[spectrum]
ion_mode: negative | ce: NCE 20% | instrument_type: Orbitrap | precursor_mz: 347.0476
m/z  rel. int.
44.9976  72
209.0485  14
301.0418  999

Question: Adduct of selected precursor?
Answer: [M+HCOO]-
Question: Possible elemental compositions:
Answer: C12H15ClN2O3S (+0.7 ppm), C12H12ClF5O (-0.9 ppm), C10H11FN4O4S (+3.0 ppm), C13H8ClFN6 (+3.6 ppm), C8H13F3N4OS2 (+3.7 ppm); 34 CHNOPSFCl formulas within 5 ppm
Question: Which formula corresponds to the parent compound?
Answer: C12H15ClN2O3S
Question: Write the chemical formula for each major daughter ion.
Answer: 301.0418 C12H14ClN2O3S-
Question: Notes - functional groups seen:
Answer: amide, aniline nitrogen, sulfonamide, benzene ring, aryl chloride
Question: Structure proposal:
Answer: CCC(=O)Nc1ccc(Cl)c(N2CCCS2(=O)=O)c1
